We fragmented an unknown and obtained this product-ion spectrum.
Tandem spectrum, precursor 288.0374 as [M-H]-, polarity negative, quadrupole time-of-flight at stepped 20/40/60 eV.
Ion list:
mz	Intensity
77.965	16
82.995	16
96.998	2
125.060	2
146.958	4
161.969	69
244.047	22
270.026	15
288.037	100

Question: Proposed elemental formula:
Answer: C11H15NO4S2
Question: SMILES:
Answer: O=C(O)CC1CCC(NS(=O)(=O)c2cccs2)C1
